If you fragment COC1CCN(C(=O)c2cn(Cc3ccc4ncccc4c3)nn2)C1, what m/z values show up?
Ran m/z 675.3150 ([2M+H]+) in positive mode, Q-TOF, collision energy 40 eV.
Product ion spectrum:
strong (>30%): 142.0657 [C10H8N+] 338.1613 [C18H20N5O2+]
medium (5-30%): 100.0396 [C4H6NO2+] 128.0713 [C6H10NO2+] 209.0716 211.0870 310.1555
weak (<5%): 102.0915 [C5H12NO+]
CCS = 245.5
